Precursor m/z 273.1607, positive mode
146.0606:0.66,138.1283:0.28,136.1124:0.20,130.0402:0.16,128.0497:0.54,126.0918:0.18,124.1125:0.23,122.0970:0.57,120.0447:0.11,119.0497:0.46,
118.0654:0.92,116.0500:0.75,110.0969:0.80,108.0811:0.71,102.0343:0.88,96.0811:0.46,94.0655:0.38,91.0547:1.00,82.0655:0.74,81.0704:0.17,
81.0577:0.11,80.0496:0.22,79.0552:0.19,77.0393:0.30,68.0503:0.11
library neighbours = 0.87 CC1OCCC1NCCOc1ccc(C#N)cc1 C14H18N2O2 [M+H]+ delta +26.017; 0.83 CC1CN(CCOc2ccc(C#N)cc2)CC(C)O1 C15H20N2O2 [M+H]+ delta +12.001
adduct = [M+H]+
formula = C16H20N2O2
fragments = 118.0654 C8H8N+; 102.0343 C7H4N+; 91.0547 C7H7+
smiles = N#Cc1ccc(OCCNC2CCOC2C2CC2)cc1
instrument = Bruker timsTOF Pro 2
collision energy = 40 eV
